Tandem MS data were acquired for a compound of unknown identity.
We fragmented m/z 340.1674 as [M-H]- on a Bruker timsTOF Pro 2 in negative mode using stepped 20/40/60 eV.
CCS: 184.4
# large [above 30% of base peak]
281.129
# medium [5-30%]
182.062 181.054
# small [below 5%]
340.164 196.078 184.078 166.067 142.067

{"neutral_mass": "341.1739", "precursor_ion": "C19H22N3O3-", "fragments": "281.129 C17H17N2O2-, 182.062 C12H8NO-, 181.054 C12H7NO-", "formula": "C19H23N3O3", "rdbe": "10", "groups": "amide, alcohol, benzene ring, pyridine, piperidine", "smiles": "NC(=O)CC1(O)CCCN(C(=O)CCc2ccc3ccccc3n2)C1"}
